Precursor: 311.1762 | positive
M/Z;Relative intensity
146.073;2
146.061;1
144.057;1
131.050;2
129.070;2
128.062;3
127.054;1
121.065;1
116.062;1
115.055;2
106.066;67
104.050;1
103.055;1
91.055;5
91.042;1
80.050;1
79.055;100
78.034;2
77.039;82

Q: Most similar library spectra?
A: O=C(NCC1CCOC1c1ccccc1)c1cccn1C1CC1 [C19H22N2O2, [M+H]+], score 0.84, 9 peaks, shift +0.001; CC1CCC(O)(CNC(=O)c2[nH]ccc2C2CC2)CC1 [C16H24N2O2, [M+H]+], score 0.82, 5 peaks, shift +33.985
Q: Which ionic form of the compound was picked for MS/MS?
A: [M+H]+
Q: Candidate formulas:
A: C16H23FN2O3 (-1.1 ppm), C19H22N2O2 (+2.6 ppm), C9H20F2N8O2 (+3.9 ppm), C14H22F4N2O (+6.8 ppm); 25 CHNOPSFCl formulas within 10 ppm
Q: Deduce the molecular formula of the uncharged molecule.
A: C19H22N2O2
Q: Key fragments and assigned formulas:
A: 106.066 C7H8N+, 91.055 C7H7+, 79.055 C6H7+, 77.039 C6H5+
Q: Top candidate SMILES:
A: CCc1cccc(C(=O)N2CCc3ccc(OC)cc3CC2)n1
Q: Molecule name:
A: 3-(6-ethylpyridine-2-carbonyl)-7-methoxy-2,3,4,5-tetrahydro-1H-3-benzazepine
Q: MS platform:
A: Bruker timsTOF Pro 2
Q: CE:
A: 60 eV
Q: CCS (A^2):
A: 166.9
